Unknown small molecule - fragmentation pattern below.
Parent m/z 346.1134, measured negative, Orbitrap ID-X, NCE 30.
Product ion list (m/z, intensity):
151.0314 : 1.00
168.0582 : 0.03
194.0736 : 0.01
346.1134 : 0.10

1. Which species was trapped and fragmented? [M-H]-
2. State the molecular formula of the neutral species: C16H15F2N5O2
3. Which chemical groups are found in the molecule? benzene ring, piperazine, pyrimidine, aryl fluoride
4. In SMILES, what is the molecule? Cc1nc(N2CCN(c3nc4ccc(F)cc4o3)CC2)[nH]c(=O)c1F
5. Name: 5-fluoro-2-[4-(6-fluoro-1,3-benzoxazol-2-yl)piperazin-1-yl]-6-methyl-3,4-dihydropyrimidin-4-one
